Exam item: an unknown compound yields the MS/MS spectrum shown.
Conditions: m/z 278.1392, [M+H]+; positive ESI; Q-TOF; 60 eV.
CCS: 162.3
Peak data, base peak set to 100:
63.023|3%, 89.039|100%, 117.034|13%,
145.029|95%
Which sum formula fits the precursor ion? C15H20NO4+
Loss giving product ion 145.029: C6H15NO2
Neutral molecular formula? C15H19NO4
Which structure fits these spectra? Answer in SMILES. CN(CC(C)(CO)CO)C(=O)c1coc2ccccc12
